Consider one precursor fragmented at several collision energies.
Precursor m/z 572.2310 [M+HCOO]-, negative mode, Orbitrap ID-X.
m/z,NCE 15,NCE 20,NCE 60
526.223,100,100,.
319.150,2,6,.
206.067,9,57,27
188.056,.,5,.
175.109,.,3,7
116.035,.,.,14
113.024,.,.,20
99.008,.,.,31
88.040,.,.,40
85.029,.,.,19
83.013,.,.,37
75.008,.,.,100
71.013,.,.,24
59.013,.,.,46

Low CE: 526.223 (C20H36N3O13-) most intense. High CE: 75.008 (C2H3O3-) most intense.
Fragments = 526.223 C20H36N3O13-, 206.067 C7H12NO6-, 116.035 C4H6NO3-, 113.024 C5H5O3-, 99.008 C4H3O3-, 88.040 C3H6NO2-, 85.029 C4H5O2-, 83.013 C4H3O2-
Formula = C20H37N3O13
Smiles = CNC1CC(N)C(O)C(OC2OC(CO)C(O)C3OC4(OC(C(N)CO)C(O)C(O)C4O)OC23)C1O
Name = hygromycin b
Main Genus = Streptomyces
